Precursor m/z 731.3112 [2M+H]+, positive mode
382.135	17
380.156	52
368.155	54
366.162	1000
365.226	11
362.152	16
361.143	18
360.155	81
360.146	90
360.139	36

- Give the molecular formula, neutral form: C16H23N5O3S
- Instrument: Bruker timsTOF Pro 2
- CE: 20 eV
- Collision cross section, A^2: 265.1
